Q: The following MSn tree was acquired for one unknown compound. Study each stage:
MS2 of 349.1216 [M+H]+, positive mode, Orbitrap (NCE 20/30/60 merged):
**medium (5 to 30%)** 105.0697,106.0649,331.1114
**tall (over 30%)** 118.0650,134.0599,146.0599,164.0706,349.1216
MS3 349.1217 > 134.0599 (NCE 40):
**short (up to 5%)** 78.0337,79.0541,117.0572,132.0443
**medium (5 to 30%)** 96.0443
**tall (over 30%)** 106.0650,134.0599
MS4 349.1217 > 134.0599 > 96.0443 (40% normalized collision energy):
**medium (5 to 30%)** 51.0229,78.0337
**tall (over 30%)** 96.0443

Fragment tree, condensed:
C17H21N2O4S+ -(C9H13NO3S)-> C8H8NO+ -(C3H2)-> C5H6NO+
Q: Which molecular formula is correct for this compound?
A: C17H20N2O4S
Q: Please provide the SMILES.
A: Cc1ccc(C)c(S(=O)(=O)NCC(Cc2ccccn2)C(=O)O)c1
